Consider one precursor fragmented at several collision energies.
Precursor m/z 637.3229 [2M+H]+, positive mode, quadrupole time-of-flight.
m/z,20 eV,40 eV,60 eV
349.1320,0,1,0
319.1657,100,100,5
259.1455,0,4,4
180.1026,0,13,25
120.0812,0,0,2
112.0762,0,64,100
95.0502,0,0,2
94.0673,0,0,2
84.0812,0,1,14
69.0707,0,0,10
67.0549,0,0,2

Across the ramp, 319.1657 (C17H23N2O4+) is the base peak at the low end and 112.0762 (C6H10NO+) at the high end.
Fragments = 319.1657 C17H23N2O4+; 180.1026 C10H14NO2+; 112.0762 C6H10NO+; 84.0812 C5H10N+; 69.0707 C5H9+
Formula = C17H22N2O4
Smiles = O=C(Nc1ccc(C(C)C(=O)OC)cc1)C1CCCCC(=O)N1
